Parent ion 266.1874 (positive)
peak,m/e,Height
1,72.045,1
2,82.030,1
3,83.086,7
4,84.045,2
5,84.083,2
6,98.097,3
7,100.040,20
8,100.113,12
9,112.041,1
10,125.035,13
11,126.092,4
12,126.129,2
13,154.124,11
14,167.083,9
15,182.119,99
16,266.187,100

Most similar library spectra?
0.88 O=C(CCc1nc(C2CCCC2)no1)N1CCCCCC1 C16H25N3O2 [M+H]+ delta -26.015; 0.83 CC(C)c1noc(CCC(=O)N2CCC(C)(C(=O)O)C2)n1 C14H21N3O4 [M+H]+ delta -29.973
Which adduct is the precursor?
[M+H]+
Formula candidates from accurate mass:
C11H24FN3O3 (-0.2 ppm), C12H28NO3P (-2.1 ppm), C14H23N3O2 (+4.1 ppm), C9H24ClN7 (+7.4 ppm); 9 CHNOPSFCl formulas within 10 ppm
Suggest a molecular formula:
C14H23N3O2
Can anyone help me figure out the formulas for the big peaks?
167.083 C8H11N2O2+, 154.124 C9H16NO+, 126.092 C7H12NO+, 125.035 C5H5N2O2+, 100.113 C6H14N+, 83.086 C6H11+
Structural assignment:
CC(C)c1noc(CCC(=O)N2CCC(C)(C)C2)n1
Which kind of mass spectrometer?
Bruker timsTOF Pro 2
Energy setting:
20/40/60 eV combined
CCS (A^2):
167.5
